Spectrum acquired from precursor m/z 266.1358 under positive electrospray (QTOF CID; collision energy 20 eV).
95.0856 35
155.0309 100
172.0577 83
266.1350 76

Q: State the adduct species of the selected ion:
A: [M+H-H2O]+
Q: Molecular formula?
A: C15H19F2NO2
Q: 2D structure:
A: Cc1cc(C(=O)NC2CCCC2(C)CO)c(F)cc1F
Q: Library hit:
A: 2,4-difluoro-N-[2-(hydroxymethyl)-2-methylcyclopentyl]-5-methylbenzamide
